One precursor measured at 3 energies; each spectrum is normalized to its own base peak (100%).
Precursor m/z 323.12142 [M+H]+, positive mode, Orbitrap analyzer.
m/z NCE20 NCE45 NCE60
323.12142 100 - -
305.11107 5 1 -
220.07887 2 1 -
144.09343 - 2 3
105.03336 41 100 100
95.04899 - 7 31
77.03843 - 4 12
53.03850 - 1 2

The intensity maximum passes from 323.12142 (C19H19N2OS+) at low energy to 105.03336 (C7H5O+) at high energy.
Q: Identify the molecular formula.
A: C19H18N2OS
Q: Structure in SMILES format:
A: Cc1cc(C)c(-c2csc(NC(=O)c3ccccc3)n2)c(C)c1
Q: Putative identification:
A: INH6
